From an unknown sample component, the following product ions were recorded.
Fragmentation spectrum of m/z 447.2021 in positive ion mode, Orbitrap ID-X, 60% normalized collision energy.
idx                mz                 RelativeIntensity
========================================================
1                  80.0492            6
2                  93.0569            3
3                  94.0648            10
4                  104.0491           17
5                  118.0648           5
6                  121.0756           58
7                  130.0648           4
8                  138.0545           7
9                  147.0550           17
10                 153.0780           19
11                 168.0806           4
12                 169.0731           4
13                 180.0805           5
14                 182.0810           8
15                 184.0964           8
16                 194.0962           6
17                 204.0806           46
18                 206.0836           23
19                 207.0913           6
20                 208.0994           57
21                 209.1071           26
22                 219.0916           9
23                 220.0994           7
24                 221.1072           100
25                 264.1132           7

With [M+H]+ as the ion type, we get M = 447.2021 - 1.0073 = 446.1948.
Of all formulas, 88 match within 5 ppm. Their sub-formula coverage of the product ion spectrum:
C19H27N8O3P +1.0 ppm, 100%
C25H26N4O4 -1.3 ppm, 100%
C18H23FN10O3 +2.2 ppm, 100%
Equal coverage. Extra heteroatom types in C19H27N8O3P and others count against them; C25H26N4O4 stands (-1.3 ppm, RDBE 15).
Fragment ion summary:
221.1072 C15H13N2+, loss of C10H14N2O4
209.1071 C14H13N2+, loss of C11H14N2O4
208.0994 C14H12N2+, loss of C11H15N2O4
206.0836 C14H10N2+, loss of C11H17N2O4
204.0806 C15H10N+, loss of C10H17N3O4
121.0756 C7H9N2+, loss of C18H18N2O4
104.0491 C7H6N+, loss of C18H21N3O4
Answer: 1-[2-(1H-INDOL-3-YL)-2-(PYRIDIN-3-YL)ETHYL]-3-(3,4,5-TRIMETHOXYPHENYL)UREA; C25H26N4O4; COc1cc(NC(=O)NCC(c2cccnc2)c2c[nH]c3ccccc23)cc(OC)c1OC
